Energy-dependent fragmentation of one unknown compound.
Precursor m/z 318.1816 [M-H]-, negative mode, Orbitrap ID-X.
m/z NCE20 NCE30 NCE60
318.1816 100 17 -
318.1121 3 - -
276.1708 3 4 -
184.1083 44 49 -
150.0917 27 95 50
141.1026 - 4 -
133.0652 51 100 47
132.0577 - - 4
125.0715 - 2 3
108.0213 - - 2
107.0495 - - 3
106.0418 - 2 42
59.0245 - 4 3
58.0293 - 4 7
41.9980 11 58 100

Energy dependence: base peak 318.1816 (C17H24N3O3-) at low CE -> 41.9980 (CNO-) at high CE.
Fragments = 184.1083 C8H14N3O2-; 150.0917 C9H12NO-; 133.0652 C9H9O-; 41.9980 CNO-
Formula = C17H25N3O3
Smiles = Oc1ccc(CC(C)NC(=O)NC2CCN(C(C)=O)CC2)cc1
